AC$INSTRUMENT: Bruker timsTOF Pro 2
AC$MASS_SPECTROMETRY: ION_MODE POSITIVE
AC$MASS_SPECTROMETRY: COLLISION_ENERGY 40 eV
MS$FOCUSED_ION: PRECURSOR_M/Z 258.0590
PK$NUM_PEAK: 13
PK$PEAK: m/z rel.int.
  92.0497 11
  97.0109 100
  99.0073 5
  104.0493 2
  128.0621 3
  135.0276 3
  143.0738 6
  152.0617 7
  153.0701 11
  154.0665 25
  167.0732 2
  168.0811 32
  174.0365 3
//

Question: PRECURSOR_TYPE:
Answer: [M+H-CH3OH]+
Question: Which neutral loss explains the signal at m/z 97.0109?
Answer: C9H7NO2
Question: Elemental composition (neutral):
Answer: C15H15NO3S
Question: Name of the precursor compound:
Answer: methyl 3-[3-(thiophen-2-yl)propanamido]benzoate
Question: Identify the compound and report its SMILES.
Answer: COC(=O)c1cccc(NC(=O)CCc2cccs2)c1
